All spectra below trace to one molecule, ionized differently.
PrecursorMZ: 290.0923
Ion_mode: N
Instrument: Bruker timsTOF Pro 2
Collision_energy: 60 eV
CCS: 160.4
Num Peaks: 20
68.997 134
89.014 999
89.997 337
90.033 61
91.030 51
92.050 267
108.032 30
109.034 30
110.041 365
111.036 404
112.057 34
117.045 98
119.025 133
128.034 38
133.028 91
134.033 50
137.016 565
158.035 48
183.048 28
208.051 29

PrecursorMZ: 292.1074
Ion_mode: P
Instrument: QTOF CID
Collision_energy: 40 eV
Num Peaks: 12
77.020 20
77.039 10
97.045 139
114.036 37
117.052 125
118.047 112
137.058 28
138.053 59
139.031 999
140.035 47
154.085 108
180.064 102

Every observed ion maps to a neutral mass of 291.0996 from 290.0923 as [M-H]-; 291.1001 from 292.1074 as [M+H]+.
{"formula": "C12H13F4N3O", "fragments": "from the [M-H]- precursor, 137.016 C6H2FN2O-; 111.036 C5H4FN2-; 110.041 C6H5FN-; 92.050 C6H6N-; 89.014 C5HN2-", "smiles": "O=C(Nc1ccncc1F)N1CCC(C(F)(F)F)CC1"}
